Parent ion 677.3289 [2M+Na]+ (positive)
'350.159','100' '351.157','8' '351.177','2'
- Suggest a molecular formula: C17H21N5O2
- What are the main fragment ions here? 350.159 C17H21N5NaO2+
- MS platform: Bruker timsTOF Pro 2
- Which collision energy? 20 eV
- CCS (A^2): 277.1
